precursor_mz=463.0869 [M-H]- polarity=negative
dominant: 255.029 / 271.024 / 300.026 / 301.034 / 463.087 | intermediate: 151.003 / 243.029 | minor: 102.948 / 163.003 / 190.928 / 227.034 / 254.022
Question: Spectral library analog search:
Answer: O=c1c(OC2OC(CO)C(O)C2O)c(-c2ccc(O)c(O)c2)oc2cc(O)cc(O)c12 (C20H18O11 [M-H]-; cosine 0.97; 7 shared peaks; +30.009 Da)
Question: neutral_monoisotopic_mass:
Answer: 464.0955
Question: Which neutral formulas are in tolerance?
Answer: C20H19Cl2FN6O2 (+2.4 ppm), C21H20O12 (-2.8 ppm), C26H13FN4O4 (+4.5 ppm); 206 CHNOPSFCl formulas within 5 ppm
Question: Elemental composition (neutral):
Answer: C21H20O12
Question: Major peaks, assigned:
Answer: 301.034 C15H9O7-; 300.026 C15H8O7-; 271.024 C14H7O6-
Question: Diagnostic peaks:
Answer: 151.003 = flavonoid A-ring RDA ion (1,3A-)
Question: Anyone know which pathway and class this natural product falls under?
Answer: Shikimates and Phenylpropanoids; Flavonoids
Question: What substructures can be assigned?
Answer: phenol, alcohol, glycoside, benzene ring
Question: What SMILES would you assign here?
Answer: O=c1c(OC2OC(CO)C(O)C(O)C2O)c(-c2ccc(O)c(O)c2)oc2cc(O)cc(O)c12
Question: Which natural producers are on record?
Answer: Hypericum perforatum, Malus pumila and 1008 more
Question: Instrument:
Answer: Orbitrap ID-X
Question: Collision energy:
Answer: stepped or merged NCE 20/30/60
